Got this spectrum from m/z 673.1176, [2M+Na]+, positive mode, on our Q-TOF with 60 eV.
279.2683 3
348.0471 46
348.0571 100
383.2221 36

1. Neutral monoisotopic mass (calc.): 325.0633
2. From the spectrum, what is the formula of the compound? C15H11N5O2S
